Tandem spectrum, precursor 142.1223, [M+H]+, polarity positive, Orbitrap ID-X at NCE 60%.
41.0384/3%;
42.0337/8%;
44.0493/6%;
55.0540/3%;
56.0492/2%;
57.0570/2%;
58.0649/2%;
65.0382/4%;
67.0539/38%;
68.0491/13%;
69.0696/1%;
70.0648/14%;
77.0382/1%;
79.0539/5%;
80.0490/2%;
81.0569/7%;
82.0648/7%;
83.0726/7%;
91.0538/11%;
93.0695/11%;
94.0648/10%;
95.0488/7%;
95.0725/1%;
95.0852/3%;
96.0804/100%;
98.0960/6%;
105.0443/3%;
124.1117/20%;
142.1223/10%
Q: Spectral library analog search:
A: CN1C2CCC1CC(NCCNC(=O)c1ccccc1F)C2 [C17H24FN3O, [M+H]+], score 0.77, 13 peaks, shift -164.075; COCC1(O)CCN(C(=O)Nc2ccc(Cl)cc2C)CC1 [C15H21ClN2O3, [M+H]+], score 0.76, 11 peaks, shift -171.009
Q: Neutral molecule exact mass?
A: 141.1154
Q: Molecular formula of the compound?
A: C8H15NO
Q: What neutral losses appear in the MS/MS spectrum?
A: H2O (water) to 124.1117
Q: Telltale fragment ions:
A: 70.0648 = pyrrolinium (proline/pyrrolidine immonium)
Q: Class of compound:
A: Tropane alkaloids
Q: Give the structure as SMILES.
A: CN1C2CCC1CC(O)C2
Q: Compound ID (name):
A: Tropine
